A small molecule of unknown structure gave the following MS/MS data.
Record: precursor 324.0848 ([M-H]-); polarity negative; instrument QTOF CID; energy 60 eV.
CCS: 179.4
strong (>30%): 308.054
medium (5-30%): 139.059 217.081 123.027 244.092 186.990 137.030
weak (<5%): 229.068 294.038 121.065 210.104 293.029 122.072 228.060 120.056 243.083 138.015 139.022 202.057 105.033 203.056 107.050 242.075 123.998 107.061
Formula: C14H19N3O2S2
Smiles: CCc1ncc(NS(=O)(=O)c2ccc(C(C)(C)C)s2)cn1
